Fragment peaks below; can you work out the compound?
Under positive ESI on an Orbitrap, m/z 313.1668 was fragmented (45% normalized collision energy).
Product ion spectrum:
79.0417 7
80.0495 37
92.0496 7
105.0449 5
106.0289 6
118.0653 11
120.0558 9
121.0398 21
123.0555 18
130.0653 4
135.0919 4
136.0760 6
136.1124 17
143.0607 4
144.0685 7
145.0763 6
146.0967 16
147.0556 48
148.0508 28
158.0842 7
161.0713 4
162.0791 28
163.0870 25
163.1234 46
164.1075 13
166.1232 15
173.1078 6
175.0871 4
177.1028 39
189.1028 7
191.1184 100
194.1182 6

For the [M+H]+ case the neutral comes to 313.1668 - 1.0073 = 312.1595 Da.
5 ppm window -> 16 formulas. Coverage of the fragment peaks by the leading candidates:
C14H21FN4O3 -0.8 ppm, 99%
C15H25N2O3P -2.4 ppm, 93%
C17H20N4O2 +2.9 ppm, 100%
C16H25ClN2O2 -3.0 ppm, 76%
Selected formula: C17H20N4O2 (error +2.9 ppm, RDBE 10).
Identify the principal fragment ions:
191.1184 C11H15N2O+, loss of C6H6N2O
177.1028 C10H13N2O+, loss of C7H8N2O
163.1234 C10H15N2+, loss of C7H6N2O2
147.0556 C8H7N2O+, loss of C9H14N2O
80.0495 C5H6N+, loss of C12H15N3O2
The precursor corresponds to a C17H20N4O2 species with structure c1cc(N(CC)CC)cc(O)c1C=NNC(=O)c1ccncc1.
